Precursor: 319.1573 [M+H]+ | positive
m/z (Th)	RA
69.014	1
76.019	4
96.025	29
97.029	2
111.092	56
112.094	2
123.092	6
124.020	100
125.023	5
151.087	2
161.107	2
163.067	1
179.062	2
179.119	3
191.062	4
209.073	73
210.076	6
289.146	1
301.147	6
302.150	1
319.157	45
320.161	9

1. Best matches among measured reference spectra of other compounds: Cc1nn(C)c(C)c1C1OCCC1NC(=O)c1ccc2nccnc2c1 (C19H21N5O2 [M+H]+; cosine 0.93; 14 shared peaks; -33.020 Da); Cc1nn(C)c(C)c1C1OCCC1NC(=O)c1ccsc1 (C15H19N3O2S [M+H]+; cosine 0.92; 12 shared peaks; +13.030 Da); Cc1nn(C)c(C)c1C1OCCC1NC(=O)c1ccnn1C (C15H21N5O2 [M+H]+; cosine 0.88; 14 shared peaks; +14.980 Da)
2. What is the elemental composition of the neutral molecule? C16H19FN4O2
3. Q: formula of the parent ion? C16H20FN4O2+
4. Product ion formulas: 301.147 C16H18FN4O+; 209.073 C10H10FN2O2+; 191.062 C10H8FN2O+; 124.020 C6H3FNO+; 123.092 C7H11N2+; 111.092 C6H11N2+; 96.025 C5H3FN+; 76.019 C5H2N+
5. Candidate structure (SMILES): Cn1nc(C)c(C2OCCC2NC(=O)c2ccncc2F)c1C
6. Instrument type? Bruker timsTOF Pro 2
7. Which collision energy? stepped 20/40/60 eV
8. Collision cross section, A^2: 174.5
